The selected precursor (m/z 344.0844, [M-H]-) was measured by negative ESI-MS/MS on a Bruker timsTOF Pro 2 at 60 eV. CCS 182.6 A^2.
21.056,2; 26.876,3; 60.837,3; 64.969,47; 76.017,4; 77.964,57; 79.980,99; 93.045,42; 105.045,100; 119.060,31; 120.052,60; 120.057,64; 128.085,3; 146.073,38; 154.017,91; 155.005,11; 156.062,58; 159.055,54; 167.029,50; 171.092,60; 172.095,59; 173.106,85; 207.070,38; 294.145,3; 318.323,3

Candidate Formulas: C14H20ClN3O3S (+0.8 ppm), C8H15F3N7O3P (-2.7 ppm), C15H10F3N7 (-9.6 ppm), C10H15F4N5O2S (+9.9 ppm); 85 CHNOPSFCl formulas within 10 ppm
Formula: C14H20ClN3O3S
Smiles: O=S(=O)(c1cnc(NCCCO)c(Cl)c1)N1CCCC2CC21
